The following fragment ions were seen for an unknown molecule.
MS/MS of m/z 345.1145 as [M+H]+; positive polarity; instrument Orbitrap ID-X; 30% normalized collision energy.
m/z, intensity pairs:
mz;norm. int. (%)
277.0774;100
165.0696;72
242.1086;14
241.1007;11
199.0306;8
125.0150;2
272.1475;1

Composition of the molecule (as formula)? C22H17ClN2. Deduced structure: c1ccccc1C(c1ccccc1)(c1ccccc1Cl)n1ccnc1. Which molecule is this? clotrimazole.
